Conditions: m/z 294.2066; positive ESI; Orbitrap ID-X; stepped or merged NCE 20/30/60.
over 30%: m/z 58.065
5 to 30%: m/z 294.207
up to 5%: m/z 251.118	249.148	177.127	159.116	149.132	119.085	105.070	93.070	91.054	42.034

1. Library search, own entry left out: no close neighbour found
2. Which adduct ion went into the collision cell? [M+H]+
3. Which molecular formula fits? C17H27NO3
4. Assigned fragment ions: 58.065 C3H8N+
5. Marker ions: 58.065 = dimethyliminium
6. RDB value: 5
7. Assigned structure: CC1=CCCC2(C)OC2C2OC(=O)C(CN(C)C)C2CC1
8. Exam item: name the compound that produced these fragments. DMAPT
